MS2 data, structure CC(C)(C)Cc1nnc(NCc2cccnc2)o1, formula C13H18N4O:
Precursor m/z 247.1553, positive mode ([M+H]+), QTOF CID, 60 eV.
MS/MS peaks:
m/z       intensité attribution
65.0392   3
66.0469   3
67.0424   5
78.0342   3         C5H4N+
79.0423   14        C5H5N+
80.0500   8         C5H6N+
92.0500   25        C6H6N+
93.0578   100       C6H7N+
107.0611  10        C6H7N2+
135.0560  9         C7H7N2O+
Ion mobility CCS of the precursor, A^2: 167.8
